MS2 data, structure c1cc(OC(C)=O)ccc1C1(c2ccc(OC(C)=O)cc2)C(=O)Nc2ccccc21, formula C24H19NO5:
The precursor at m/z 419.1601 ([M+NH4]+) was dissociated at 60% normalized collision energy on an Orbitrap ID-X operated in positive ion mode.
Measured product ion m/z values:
196.076[17%];224.071[100%]
